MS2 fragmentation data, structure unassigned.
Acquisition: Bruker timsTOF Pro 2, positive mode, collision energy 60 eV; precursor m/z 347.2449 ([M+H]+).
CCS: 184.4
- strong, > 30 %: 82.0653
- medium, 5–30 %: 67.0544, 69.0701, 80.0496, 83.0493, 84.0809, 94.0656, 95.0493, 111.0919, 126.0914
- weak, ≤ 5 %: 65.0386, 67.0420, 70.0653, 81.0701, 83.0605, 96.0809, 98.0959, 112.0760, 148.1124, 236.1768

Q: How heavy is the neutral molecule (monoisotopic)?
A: 346.2369
Q: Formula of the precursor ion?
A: C19H31N4O2+
Q: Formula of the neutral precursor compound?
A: C19H30N4O2
Q: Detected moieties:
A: amide; primary amine; piperidine
Q: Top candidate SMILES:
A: C1CCC(N)C1C(=O)N1CCC(Cc2nc(C3CCCC3)no2)CC1
